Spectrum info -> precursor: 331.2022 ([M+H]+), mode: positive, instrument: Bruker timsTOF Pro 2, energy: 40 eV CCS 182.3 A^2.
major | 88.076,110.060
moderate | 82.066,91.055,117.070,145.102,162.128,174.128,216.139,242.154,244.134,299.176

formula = C19H26N2O3
fragments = 299.176 C18H23N2O2+, 110.060 C6H8NO+, 88.076 C4H10NO+
diagnostic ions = 91.055 = benzyl/tropylium
smiles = COCCN1CC(C(=O)N2CCC(Cc3ccccc3)C2)CC1=O
